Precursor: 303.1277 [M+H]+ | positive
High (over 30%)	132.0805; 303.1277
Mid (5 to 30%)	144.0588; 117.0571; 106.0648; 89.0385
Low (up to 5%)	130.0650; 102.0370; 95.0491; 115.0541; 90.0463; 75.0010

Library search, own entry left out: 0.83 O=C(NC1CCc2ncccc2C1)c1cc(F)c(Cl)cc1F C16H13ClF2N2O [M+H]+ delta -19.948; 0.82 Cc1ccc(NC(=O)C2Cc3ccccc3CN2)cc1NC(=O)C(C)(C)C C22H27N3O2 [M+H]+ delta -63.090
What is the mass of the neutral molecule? 302.1201
Candidate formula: C15H18N4OS
Best-matching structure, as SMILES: c1(CCC)nsc(NC2CCc3ccccc3NC2=O)n1
Instrument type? Orbitrap ID-X, MSn scans merged into one pseudo-MS2
CE: NCE 20/30/40/60 merged
